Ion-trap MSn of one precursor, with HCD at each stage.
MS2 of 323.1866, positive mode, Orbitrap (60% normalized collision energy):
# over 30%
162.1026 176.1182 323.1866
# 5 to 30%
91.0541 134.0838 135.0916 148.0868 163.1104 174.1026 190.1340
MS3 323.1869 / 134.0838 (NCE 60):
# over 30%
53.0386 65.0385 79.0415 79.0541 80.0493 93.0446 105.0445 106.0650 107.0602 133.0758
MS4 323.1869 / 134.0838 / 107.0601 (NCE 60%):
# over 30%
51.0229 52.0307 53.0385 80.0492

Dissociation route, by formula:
C19H23N4O+, minus C11H13N2O gives C8H10N2+, minus C2H3 gives C6H7N2+
ADDUCT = [M+H]+
FORMULA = C19H22N4O
SMILES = O=C1CN(c2ncnc3c2CCCC3)CCN1Cc1ccccc1
